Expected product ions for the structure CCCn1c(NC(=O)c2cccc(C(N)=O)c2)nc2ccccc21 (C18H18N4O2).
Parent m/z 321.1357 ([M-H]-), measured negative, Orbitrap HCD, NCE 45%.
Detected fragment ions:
41.9981 <85> CNO-
120.0450 <28> C7H6NO-
131.0489 <6> C7H5N3-
132.0563 <14> C7H6N3-
158.0354 <100> C8H4N3O-
174.1031 <8> C10H12N3-
193.0761 <3>
200.0818 <3> C11H10N3O-
236.0820 <42> C14H10N3O-
278.1287 <14> C17H16N3O-
279.0877 <44> C15H11N4O2-
321.1342 <29> C18H17N4O2-
